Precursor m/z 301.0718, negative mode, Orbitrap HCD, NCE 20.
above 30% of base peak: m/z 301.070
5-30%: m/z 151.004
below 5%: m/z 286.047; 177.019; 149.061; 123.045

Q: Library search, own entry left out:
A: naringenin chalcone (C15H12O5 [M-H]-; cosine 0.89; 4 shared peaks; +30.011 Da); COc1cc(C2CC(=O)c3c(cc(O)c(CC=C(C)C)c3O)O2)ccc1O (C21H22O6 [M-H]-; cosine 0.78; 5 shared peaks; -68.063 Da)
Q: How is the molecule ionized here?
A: [M-H]-
Q: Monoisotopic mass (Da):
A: 302.0790
Q: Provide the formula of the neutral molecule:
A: C16H14O6
Q: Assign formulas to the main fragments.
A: 151.004 C7H3O4-
Q: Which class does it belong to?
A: Flavonoids / O-methylated flavonoids
Q: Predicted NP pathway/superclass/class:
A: Shikimates and Phenylpropanoids > Flavonoids > Flavanones
Q: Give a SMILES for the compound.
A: COc1cc(C2CC(=O)c3c(O)cc(O)cc3O2)ccc1O
Q: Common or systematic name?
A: Homoeriodictyol
